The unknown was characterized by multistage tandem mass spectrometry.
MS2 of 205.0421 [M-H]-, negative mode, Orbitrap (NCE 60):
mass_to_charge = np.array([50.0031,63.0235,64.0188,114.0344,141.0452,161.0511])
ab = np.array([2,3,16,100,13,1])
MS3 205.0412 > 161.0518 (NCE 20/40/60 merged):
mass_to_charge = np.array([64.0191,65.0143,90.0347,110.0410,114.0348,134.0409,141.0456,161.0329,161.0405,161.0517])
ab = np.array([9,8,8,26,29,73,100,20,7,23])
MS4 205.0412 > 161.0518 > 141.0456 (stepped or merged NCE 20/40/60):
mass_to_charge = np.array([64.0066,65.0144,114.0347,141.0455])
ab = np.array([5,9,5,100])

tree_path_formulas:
C10H6FN2O2- -(CO2)-> C9H6FN2- -(FH)-> C9H5N2-
Elemental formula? C10H7FN2O2
What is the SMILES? O=C(O)c1ccc(-n2cccn2)c(F)c1
